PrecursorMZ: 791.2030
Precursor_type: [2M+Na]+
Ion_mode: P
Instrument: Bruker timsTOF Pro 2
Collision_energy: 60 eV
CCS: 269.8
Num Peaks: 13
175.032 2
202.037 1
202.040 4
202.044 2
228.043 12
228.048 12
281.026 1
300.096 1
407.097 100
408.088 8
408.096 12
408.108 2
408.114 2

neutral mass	384.1079
precursor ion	C38H40N8NaO2S4+
fragments	407.097 C19H20N4NaOS2+
formula	C19H20N4OS2
rdbe	12
smiles	O=C(CSc1nncn1CCc1cccs1)N1CCc2ccccc2C1
